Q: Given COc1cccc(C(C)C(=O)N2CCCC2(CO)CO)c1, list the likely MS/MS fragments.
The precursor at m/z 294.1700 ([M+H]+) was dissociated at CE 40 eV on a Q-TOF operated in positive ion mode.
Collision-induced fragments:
77.040 0.04 = C6H5+ | 79.055 0.07 = C6H7+ | 84.082 0.05 = C5H10N+ | 96.082 0.29 = C6H10N+ | 103.055 0.08 = C8H7+ | 105.071 0.35 = C8H9+ | 114.092 0.13 = C6H12NO+ | 120.058 0.07 = C8H8O+ | 132.103 0.07 = C6H14NO2+ | 135.081 1.00 = C9H11O+ | 202.123 0.03 = C13H16NO+ | 276.160 0.20 = C16H22NO3+
